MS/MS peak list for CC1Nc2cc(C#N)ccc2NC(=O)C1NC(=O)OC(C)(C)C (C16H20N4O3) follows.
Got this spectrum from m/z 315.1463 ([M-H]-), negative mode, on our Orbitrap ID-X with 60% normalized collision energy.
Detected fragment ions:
#ProductMz	Rel. Int.	Ion
41.9980	72	CNO-
81.9928	11	C3NO2-
98.9955	5	C3HNO3-
142.0402	79	C8H4N3-
155.0480	28	C9H5N3-
156.0559	33	C9H6N3-
157.0273	100	C8H3N3O-
158.0353	15	C8H4N3O-
158.0715	20	C9H8N3-
168.0561	4	C10H6N3-
170.0714	11	C10H8N3-
183.0429	27	C10H5N3O-
198.0663	42	C11H8N3O-
